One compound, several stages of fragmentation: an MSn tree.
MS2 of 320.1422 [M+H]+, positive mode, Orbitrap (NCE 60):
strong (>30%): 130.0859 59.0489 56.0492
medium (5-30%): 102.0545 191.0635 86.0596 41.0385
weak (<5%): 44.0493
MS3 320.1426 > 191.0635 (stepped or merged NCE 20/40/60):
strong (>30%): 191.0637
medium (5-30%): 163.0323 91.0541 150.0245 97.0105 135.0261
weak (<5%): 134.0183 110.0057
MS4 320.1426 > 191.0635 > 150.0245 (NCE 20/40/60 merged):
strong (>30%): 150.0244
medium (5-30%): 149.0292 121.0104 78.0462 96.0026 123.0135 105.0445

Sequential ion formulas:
C16H22N3O2S+ -(C6H11NO2)-> C10H11N2S+ -(C3H5)-> C7H6N2S+
Question: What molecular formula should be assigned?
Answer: C16H21N3O2S
Question: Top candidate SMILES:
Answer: CCOCC(=O)NCCn1nc(-c2cccs2)cc1C1CC1
